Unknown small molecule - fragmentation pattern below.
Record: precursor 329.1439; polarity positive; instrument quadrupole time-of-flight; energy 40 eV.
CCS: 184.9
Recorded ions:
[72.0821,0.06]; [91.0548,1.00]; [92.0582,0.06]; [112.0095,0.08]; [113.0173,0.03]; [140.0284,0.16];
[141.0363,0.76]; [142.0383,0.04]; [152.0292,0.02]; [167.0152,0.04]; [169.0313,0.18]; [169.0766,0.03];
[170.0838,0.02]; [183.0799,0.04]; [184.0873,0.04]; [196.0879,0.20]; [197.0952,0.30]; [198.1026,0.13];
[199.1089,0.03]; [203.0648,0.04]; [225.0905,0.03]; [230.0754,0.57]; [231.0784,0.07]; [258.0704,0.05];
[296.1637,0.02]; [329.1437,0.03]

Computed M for [M+H]+: 329.1439 - 1.0073 = 328.1366
Within 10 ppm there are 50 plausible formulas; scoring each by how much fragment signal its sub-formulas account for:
C17H20N4OS +2.6 ppm, 89%
C14H18F2N4O3 +5.9 ppm, 68%
C10H17FN10S +7.3 ppm, 85%
Note: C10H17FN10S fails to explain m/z 169.0313, but C17H20N4OS accounts for it as C6H7N3OS+.
Most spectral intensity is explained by C17H20N4OS; it sits at +2.6 ppm with RDBE 10.
How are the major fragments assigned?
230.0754 C12H12N3S+, loss of C5H9NO
169.0313 C6H7N3OS+, loss of C11H14N
140.0284 C5H6N3S+, loss of C12H15NO
112.0095 C4H4N2S+, loss of C13H17N2O
91.0548 C7H7+, loss of C10H14N4OS; benzyl/tropylium
Substructure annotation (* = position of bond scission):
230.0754 *CNc1cncc(SCc2ccccc2)n1
169.0313 *Sc1cncc(NCC(*)=O)n1
112.0095 *Sc1cncc(*)n1
91.0548 *Cc1ccccc1
ID: O=C(CNc1cncc(SCc2ccccc2)n1)N1CCCC1  FORMULA: C17H20N4OS
